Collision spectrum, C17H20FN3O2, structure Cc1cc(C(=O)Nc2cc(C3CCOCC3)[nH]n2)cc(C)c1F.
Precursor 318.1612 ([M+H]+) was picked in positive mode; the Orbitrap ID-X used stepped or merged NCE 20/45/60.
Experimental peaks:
above 30% of base peak	318.161 / 151.055 / 123.060
5-30%	300.150 / 282.140 / 141.071 / 103.054
below 5%	95.049
